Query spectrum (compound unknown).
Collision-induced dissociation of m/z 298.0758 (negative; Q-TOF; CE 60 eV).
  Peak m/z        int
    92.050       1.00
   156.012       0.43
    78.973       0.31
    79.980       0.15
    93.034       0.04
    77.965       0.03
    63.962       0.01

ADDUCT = [M-H]-
FORMULA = C13H17NO5S
SMILES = O=C(O)C1(CNS(=O)(=O)c2ccccc2)CCOCC1
